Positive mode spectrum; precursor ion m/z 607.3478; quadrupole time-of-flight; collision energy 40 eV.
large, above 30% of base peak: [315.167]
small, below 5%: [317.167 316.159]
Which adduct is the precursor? [2M+Na]+. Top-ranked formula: C16H24N2O3.
